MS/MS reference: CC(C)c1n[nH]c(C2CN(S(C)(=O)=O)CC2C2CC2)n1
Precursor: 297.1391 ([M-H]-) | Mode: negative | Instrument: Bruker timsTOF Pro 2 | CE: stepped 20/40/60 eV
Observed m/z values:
"Peak m/z","relative abundance"
"219.161","1.00"
"297.139","0.48"
"176.119","0.30"
"160.088","0.11"
"174.103","0.05"
"190.136","0.03"
"203.129","0.03"
"136.088","0.02"
